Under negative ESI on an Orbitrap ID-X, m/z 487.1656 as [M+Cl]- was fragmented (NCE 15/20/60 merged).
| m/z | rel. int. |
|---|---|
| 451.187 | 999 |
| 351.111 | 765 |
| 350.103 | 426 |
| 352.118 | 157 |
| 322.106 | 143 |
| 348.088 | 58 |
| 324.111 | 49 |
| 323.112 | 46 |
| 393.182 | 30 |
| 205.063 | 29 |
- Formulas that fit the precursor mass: C26H24N6O2 (+0.3 ppm), C13H31F3N8O2S2 (-0.3 ppm), C18H33F5N2OS2 (+1.7 ppm), C34H25F (+4.8 ppm); 104 CHNOPSFCl formulas within 5 ppm
- Formula: C26H24N6O2
- Interpreted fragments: 451.187 C26H23N6O2-; 350.103 C21H12N5O-
- In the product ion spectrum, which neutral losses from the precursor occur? ClH (hydrogen chloride) to 451.187
- Compound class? Diazanaphthalenes / Benzodiazines
- Functional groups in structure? amide, aniline nitrogen, benzene ring, pyrazole, pyrimidine
- Give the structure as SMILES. CC(C)NC(=O)COc1cccc(-c2nc(Nc3ccc4[nH]ncc4c3)c3ccccc3n2)c1
